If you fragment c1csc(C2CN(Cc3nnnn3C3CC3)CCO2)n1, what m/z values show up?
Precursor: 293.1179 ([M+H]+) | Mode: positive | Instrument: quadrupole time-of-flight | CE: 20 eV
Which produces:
112.022 / 6.0% C5H6NS+
183.059 / 100.0% C8H11N2OS+
185.055 / 5.3%
293.118 / 9.8% C12H17N6OS+
